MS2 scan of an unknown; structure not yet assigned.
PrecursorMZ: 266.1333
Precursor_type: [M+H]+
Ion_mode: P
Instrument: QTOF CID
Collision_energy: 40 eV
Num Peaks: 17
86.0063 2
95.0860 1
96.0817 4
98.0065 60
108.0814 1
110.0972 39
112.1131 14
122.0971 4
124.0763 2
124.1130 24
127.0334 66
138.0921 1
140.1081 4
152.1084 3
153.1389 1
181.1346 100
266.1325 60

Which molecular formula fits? C13H19N3OS. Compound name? N-[(1,3-thiazol-2-yl)methyl]-1-azabicyclo[3.3.1]nonane-5-carboxamide. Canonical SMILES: O=C(NCc1nccs1)C12CCCN(CCC1)C2.
